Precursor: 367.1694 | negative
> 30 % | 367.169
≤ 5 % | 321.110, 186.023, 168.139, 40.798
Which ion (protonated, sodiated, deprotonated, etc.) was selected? [M-H]-. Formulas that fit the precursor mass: C17H30ClFO5 (+0.3 ppm), C18H28N2O4S (-0.8 ppm), C19H21FN6O (+1.6 ppm), C18H34ClFS2 (-2.1 ppm), C18H26ClFN4O (-3.4 ppm); 33 CHNOPSFCl formulas within 5 ppm. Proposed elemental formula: C18H28N2O4S. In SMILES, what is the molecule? COc1ccc(S(=O)(=O)NCCC(=O)NC2CCCCCCC2)cc1. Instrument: Orbitrap ID-X. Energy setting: NCE 20%.
